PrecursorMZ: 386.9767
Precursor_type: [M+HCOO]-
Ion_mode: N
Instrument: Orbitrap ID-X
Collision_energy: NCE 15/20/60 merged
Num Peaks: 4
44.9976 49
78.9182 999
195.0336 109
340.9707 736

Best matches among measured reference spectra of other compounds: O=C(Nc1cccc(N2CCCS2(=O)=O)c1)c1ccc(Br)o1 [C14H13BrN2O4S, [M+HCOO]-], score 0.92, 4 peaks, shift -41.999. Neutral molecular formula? C11H11BrN4O2S. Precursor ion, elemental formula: C12H12BrN4O4S-. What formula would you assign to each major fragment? 340.9707 C11H10BrN4O2S-; 78.9182 Br-. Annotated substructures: amide, furan, aryl bromide. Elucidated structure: Cc1nnc(N2CC(NC(=O)c3ccc(Br)o3)C2)s1.
